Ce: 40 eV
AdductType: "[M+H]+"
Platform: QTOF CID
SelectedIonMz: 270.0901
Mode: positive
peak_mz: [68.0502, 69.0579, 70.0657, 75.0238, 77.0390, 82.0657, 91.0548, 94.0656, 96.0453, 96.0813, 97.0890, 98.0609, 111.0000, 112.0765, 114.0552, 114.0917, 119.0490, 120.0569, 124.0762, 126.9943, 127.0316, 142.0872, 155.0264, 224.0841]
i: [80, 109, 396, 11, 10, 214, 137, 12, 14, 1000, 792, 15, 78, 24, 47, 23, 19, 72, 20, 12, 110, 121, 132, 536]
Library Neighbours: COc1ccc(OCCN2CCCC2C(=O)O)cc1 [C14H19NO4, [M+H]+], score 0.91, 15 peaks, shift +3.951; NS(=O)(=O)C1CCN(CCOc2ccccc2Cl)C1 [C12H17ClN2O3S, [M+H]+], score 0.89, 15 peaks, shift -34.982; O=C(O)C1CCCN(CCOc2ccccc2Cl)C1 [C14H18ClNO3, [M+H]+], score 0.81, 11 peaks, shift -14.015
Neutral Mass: 269.0819
Candidate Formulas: C6H16ClN7OS (+1.0 ppm), C11H15N3O3S (-2.2 ppm), C13H16ClNO3 (+3.5 ppm), C19H11NO (-4.6 ppm), C11H12FN3O4 (+6.1 ppm); 27 CHNOPSFCl formulas within 10 ppm
Formula: C13H16ClNO3
Neutral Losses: CH2O2 (formic acid (or H2O + CO)) to 224.0841
Smiles: O=C(O)C1CCCN1CCOc1ccc(Cl)cc1
